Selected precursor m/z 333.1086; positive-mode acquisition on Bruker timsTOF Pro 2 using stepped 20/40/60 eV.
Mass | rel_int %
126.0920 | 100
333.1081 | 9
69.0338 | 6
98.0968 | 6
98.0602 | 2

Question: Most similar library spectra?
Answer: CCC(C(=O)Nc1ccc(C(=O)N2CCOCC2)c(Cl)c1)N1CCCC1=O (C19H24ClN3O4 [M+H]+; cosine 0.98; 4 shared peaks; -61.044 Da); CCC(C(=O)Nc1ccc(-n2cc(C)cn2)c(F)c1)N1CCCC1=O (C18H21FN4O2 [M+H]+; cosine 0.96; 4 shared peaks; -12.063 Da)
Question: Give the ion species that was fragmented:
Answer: [M+H]+
Question: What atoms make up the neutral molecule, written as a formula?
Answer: C14H18F2N2O3S
Question: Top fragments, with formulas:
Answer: 126.0920 C7H12NO+, 98.0968 C6H12N+, 69.0338 C4H5O+
Question: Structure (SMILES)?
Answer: FC(F)S(=O)(=O)c1ccc(NC(C)CN2CCCC2=O)cc1
